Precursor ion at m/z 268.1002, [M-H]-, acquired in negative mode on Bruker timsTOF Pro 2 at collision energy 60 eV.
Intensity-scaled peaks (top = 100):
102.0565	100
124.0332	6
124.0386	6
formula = C13H16FNO4
groups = carboxylic acid; amide; methoxy; benzene ring; aryl fluoride
name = 2-[2-(3-fluoro-4-methoxyphenyl)acetamido]butanoic acid
smiles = CCC(NC(=O)Cc1ccc(OC)c(F)c1)C(=O)O
